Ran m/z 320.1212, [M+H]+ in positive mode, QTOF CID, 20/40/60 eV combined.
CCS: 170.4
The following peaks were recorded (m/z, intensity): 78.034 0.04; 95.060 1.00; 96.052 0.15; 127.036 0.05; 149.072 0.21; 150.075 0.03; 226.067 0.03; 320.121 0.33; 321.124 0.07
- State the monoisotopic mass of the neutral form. 319.1132
- Precursor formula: C16H16F2N3O2+
- The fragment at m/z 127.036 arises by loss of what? C9H11N3O2
- What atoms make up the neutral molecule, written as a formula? C16H15F2N3O2
- Structural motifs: amide; benzene ring; pyridine; aryl fluoride
- Candidate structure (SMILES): O=C(Cc1cccc(F)c1F)NCCC(=O)Nc1ccncc1
